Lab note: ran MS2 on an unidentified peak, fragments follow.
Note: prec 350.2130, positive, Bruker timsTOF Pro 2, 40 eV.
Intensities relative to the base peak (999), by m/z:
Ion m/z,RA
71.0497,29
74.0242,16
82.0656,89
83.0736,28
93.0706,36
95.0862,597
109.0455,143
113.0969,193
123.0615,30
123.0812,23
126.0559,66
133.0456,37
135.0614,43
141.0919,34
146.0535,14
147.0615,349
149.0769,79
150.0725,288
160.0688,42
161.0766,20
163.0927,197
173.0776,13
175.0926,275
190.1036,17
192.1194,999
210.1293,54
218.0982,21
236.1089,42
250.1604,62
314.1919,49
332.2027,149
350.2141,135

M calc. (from [M+H]+): 350.2130 - 1.0073 = 349.2057 Da
Of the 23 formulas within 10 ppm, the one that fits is C20H28FNO3 (+1.1 ppm, RDBE 7).
Fragment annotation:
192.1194 C12H15FN+, loss of C8H14O3
175.0926 C12H12F+, loss of C8H17NO3
163.0927 C11H12F+, loss of C9H17NO3
150.0725 C9H9FN+, loss of C11H20O3
147.0615 C10H8F+, loss of C10H21NO3
113.0969 C7H13O+, loss of C13H16FNO2
95.0862 C7H11+, loss of C13H18FNO3
The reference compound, CCC1OCCCC1C(=O)N1CCC(O)(Cc2cccc(F)c2)CC1, has the formula C20H28FNO3.
